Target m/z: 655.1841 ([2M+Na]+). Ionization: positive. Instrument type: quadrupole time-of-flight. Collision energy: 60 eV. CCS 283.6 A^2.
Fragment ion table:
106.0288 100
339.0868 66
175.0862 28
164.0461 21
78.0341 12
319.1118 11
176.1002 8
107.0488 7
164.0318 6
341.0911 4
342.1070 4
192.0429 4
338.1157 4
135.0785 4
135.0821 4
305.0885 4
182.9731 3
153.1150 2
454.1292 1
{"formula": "C15H13FN4O3", "fragments": "339.0868 C15H13FN4NaO3+", "name": "2-(5-cyano-3-methyl-2,6-dioxo-1,2,3,6-tetrahydropyrimidin-1-yl)-N-(2-fluoro-4-methylphenyl)acetamide", "smiles": "Cc1ccc(NC(=O)Cn2c(=O)c(C#N)cn(C)c2=O)c(F)c1"}
